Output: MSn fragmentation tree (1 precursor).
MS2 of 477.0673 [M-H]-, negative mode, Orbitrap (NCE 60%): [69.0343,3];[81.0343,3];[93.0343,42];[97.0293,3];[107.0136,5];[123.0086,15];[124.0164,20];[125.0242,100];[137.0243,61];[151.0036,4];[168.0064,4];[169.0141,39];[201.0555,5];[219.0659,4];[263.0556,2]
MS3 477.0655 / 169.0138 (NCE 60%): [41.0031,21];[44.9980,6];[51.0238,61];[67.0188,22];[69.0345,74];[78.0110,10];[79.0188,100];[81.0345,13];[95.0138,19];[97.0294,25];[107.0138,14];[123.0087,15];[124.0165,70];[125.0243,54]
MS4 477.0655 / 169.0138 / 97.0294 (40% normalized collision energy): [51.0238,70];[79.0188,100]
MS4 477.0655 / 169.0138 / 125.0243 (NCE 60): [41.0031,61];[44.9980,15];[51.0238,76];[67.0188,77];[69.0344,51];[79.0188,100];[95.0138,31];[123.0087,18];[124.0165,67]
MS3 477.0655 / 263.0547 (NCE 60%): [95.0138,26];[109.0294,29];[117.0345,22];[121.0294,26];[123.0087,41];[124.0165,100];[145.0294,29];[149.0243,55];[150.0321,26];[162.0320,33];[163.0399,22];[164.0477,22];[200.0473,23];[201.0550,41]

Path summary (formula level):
C21H17O13-, minus C14H12O8 gives C7H5O5-, minus C2O3 gives C5H5O2-
C21H17O13-, minus C14H12O8 gives C7H5O5-, minus CO2 gives C6H5O3-
C21H17O13-, minus C8H6O7 gives C13H11O6-
Question: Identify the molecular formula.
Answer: C21H18O13
Question: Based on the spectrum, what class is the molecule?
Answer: Benzoic acids and derivatives
Question: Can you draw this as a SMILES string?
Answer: O=C(O)C1=CC(OC(=O)c2cc(O)c(O)c(O)c2)C(O)C(OC(=O)c2cc(O)c(O)c(O)c2)C1
Question: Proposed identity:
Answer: 3,5-Di-O-galloylshikimic acid
Question: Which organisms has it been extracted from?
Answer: Castanopsis sieboldii, Castanopsis cuspidata
